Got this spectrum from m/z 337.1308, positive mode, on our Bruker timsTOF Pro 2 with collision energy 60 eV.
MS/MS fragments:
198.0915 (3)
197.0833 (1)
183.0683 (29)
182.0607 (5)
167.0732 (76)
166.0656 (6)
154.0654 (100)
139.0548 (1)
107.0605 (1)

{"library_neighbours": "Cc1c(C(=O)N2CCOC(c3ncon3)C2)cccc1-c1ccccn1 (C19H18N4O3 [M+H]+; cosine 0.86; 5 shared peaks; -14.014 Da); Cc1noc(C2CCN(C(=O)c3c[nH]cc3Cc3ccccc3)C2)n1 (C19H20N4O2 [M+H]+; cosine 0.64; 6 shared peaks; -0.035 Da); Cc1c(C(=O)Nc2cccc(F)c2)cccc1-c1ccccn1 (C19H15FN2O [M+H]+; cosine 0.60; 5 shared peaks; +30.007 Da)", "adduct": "[M+H]+", "neutral_mass": "336.1222", "formula": "C18H16N4O3", "fragments": "183.0683 C10H7N4+; 167.0732 C12H9N+; 154.0654 C11H8N+", "smiles": "COc1ccccc1C(NC(=O)c1ccc(=O)[nH]n1)c1ccccn1"}
